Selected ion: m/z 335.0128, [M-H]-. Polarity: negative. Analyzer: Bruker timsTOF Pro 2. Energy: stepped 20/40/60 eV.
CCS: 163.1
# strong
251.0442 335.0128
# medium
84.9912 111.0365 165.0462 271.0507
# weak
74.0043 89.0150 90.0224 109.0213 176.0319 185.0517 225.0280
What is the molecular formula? C12H8F4N2O3S
What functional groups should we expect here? aniline nitrogen, sulfonamide, benzene ring, pyridine, trifluoromethyl, aryl fluoride
Connectivity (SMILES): O=S(=O)(Nc1ncccc1F)c1cccc(OC(F)(F)F)c1
